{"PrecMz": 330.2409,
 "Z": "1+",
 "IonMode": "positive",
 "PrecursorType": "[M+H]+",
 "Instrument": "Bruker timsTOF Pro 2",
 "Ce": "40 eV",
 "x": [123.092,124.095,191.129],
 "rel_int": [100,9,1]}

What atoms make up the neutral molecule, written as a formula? C17H27N7
SMILES: c1(C)nn(C)c(C)c1CNCC1CCCN1c1cc(NC)ncn1
